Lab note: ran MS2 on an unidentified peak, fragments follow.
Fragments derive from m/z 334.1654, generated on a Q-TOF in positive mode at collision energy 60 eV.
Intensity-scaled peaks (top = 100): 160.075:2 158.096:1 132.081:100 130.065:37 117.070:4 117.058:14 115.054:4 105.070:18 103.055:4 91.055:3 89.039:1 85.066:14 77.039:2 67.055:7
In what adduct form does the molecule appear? [M+H]+. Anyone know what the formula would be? C18H23NO5. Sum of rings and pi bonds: 8. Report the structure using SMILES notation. C(=O)(C(C)OCC1CCCO1)N1CCc2ccccc2C1C(=O)O.
